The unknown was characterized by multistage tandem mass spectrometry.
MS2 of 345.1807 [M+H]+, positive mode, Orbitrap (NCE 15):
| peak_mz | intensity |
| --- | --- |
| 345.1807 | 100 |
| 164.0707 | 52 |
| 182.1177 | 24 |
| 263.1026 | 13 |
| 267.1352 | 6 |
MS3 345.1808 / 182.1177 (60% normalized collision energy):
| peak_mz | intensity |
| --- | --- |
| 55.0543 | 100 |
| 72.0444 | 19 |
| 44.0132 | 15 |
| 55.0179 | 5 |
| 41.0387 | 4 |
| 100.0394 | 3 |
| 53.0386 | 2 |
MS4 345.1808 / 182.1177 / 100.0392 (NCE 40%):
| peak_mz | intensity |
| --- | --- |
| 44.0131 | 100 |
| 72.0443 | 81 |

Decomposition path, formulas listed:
C19H25N2O4+, minus C9H9NO2 gives C10H16NO2+, minus C6H10 gives C4H6NO2+
{"formula": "C19H24N2O4", "smiles": "CC(NC(=O)C1CC(=O)N(c2ccc3c(c2)OCCO3)C1)C1CCC1"}
